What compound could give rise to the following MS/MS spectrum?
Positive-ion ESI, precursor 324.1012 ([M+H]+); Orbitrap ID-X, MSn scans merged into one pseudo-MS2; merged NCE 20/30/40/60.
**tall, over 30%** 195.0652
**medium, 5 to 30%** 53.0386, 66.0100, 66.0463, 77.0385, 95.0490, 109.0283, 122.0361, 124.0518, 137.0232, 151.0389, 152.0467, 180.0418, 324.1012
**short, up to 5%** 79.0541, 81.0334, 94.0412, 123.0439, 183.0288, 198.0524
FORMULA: C14H17N3O4S
SMILES: CCc1nnc(NC(=O)c2cc(OC)c(OC)cc2OC)s1
NAME: N-(5-ethyl-1,3,4-thiadiazol-2-yl)-2,4,5-trimethoxybenzamide
